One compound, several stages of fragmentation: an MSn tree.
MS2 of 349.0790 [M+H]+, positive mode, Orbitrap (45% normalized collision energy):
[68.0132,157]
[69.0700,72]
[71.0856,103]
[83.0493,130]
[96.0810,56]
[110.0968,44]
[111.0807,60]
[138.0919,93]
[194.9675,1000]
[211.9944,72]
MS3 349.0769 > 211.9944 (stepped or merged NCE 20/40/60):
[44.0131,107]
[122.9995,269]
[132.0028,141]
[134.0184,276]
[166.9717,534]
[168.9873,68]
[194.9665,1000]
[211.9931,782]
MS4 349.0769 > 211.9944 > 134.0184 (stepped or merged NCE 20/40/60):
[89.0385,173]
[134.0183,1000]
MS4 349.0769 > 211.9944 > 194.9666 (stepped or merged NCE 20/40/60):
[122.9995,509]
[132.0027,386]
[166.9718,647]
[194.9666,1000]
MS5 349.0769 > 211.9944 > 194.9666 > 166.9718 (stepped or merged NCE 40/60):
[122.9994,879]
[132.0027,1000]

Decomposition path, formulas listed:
C17H18ClN2O2S+ -(C8H11NO)-> C9H7ClNOS+ -(CHClNO)-> C8H6S+
C17H18ClN2O2S+ -(C8H11NO)-> C9H7ClNOS+ -(H3N)-> C9H4ClOS+ -(CO)-> C8H4ClS+
Which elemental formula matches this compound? C17H17ClN2O2S
What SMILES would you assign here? CC1(C)CC(=O)CC(=NNC(=O)c2sc3ccccc3c2Cl)C1
Identity: 3-Chloro-N'-[(1Z)-3,3-dimethyl-5-oxocyclohexylidene]-1-benzothiophene-2-carbohydrazide
